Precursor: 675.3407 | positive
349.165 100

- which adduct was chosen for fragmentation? [2M+Na]+
- What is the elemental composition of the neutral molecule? C18H22N4O2
- Determine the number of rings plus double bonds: 10
- Which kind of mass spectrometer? Bruker timsTOF Pro 2
- CE: 20 eV
- CCS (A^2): 261.1
